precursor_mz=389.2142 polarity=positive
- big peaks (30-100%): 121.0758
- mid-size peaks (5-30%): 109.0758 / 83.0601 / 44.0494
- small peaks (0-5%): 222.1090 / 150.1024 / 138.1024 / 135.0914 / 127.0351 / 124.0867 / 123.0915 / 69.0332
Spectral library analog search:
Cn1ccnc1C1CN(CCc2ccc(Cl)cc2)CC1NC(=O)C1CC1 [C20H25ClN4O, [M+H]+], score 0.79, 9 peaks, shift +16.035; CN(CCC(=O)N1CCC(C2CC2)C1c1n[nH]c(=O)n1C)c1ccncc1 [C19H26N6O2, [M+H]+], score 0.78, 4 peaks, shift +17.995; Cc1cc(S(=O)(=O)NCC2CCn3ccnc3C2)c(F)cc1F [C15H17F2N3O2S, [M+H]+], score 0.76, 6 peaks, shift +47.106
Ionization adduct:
[M+H]+
Neutral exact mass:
388.2075
Write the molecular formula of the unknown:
C21H26F2N4O
What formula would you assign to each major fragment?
135.0914 C8H11N2+, 121.0758 C7H9N2+, 109.0758 C6H9N2+, 83.0601 C4H7N2+, 44.0494 C2H6N+
Compound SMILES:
Cn1ccnc1C1CN(CCCc2c(F)cccc2F)CC1NC(=O)C1CC1
Which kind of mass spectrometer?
Orbitrap ID-X
CE:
60% (normalized)
